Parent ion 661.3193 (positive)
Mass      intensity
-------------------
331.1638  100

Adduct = [2M+H]+
Neutral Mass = 330.1555
Formula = C16H21F3N2O2
Rdbe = 6
Instrument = Bruker timsTOF Pro 2
Collision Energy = 20 eV
Ccs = 244.2
